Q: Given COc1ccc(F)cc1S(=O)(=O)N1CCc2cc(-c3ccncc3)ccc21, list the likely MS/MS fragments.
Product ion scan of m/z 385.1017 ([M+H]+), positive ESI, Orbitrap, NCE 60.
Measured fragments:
169.0889 / 59, 184.0760 / 5, 195.0919 / 100 C13H11N2+, 196.0996 / 10
